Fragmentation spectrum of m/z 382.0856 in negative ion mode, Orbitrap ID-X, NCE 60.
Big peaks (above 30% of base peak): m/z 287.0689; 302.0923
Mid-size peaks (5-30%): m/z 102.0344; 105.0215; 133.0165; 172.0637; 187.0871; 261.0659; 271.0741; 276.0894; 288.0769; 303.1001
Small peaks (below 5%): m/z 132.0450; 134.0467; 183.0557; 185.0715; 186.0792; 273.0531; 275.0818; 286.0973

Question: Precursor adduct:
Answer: [M-H]-
Question: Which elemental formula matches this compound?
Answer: C19H17N3O4S
Question: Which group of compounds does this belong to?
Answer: Quinolines and derivatives / Quinolones and derivatives
Question: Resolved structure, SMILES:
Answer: COc1cc(C#N)ccc1S(=O)(=O)Nc1ccc2c(c1)cc(C)c(=O)n2C
Question: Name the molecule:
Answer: NI-57
